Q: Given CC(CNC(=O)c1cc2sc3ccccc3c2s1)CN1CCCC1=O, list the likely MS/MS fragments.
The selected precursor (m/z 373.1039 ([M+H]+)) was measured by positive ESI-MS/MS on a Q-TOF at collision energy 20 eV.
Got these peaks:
[139.1235,27] C8H15N2+; [140.1075,18] C8H14NO+; [183.1134,100] C9H15N2O2+; [216.9781,16] C11H5OS2+; [373.1046,23] C19H21N2O2S2+
Ion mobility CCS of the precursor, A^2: 191.3
